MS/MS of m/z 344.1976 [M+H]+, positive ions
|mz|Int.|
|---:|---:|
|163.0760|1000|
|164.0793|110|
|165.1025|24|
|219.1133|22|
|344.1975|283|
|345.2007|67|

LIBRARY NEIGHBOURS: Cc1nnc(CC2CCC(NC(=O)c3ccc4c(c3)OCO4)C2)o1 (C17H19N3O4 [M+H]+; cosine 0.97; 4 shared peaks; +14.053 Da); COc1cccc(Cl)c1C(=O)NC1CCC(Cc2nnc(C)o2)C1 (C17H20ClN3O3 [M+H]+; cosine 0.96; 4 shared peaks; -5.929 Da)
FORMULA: C19H25N3O3
GROUPS: amide, methoxy, benzene ring
SMILES: COc1c(C)cc(C(=O)NC2CCC(Cc3nnc(C)o3)C2)cc1C
INSTRUMENT: Bruker timsTOF Pro 2
COLLISION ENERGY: 20 eV
CCS: 184.3
